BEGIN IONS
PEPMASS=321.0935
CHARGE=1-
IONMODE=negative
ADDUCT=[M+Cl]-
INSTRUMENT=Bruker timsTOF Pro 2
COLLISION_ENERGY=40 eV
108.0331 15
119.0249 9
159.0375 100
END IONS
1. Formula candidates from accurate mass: C12H16F2N4O2 (-0.1 ppm), C12H24F2OS2 (+1.5 ppm), C15H18N4S (-3.9 ppm), C15H23FS2 (+5.5 ppm); 31 CHNOPSFCl formulas within 10 ppm
2. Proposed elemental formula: C12H16F2N4O2
3. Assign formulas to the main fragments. 159.0375 C6H5F2N2O-; 119.0249 C6H3N2O-
4. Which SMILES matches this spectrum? O=C(Nc1ccc(OC(F)F)nc1)NC1CCNCC1
5. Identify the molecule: 3-[6-(difluoromethoxy)pyridin-3-yl]-1-(piperidin-4-yl)urea
